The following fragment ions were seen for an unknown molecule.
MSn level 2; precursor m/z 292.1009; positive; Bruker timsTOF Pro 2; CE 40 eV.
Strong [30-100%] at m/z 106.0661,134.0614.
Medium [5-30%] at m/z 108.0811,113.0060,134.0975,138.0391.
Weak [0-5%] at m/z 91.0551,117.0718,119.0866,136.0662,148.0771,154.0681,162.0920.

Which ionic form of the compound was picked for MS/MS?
[M+H]+
Computed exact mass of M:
291.0929
Which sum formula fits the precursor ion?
C15H18NO3S+
Which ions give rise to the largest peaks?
134.0975 C9H12N+, 134.0614 C8H8NO+, 106.0661 C7H8N+
Assign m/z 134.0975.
C9H12N+
Mass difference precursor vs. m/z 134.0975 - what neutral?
C6H6O3S
Provide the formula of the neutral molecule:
C15H17NO3S
Degrees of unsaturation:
8
Which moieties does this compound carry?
amide, benzene ring, furan
SMILES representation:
Cc1ccccc1NC(=O)C(C)S(=O)c1ccoc1C
